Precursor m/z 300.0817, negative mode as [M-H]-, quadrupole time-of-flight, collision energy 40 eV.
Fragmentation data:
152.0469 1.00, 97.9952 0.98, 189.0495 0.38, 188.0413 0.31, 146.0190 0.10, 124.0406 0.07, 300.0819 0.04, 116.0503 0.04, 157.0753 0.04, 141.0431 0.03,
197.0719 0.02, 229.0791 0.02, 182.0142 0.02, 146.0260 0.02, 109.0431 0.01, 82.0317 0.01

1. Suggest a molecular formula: C15H15N3O2S
2. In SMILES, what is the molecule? O=C1CCC(C(=O)Nc2nc(Cc3ccccc3)cs2)N1
3. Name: (2R)-N-(4-benzyl-1,3-thiazol-2-yl)-5-oxopyrrolidine-2-carboxamide
